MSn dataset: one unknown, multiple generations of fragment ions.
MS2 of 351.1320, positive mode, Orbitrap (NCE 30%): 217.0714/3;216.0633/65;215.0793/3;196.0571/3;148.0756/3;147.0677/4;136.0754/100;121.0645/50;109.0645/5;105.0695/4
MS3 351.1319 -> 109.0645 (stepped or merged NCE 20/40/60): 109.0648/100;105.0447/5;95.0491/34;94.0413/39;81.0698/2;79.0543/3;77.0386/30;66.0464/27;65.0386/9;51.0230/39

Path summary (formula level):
C18H18F3N2O2+ -(C11H9F3N2O)-> C7H9O+
Ionization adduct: [M+H]+. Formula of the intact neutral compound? C18H17F3N2O2. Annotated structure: COc1cccc(C=NN(C(=O)C(F)(F)F)c2ccc(C)cc2C)c1.
